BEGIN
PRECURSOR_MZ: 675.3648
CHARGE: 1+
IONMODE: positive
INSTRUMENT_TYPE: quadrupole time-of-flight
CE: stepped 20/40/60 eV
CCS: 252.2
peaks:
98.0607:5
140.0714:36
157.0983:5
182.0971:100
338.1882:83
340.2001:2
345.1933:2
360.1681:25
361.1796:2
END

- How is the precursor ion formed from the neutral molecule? [2M+H]+
- Molecular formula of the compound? C20H23N3O2
- Which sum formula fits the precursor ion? C40H47N6O4+
- SMILES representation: CC(NC(=O)CCN1CCCC1=O)c1ccc(-c2cccnc2)cc1
- Which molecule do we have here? 3-(2-oxopyrrolidin-1-yl)-N-{1-[4-(pyridin-3-yl)phenyl]ethyl}propanamide
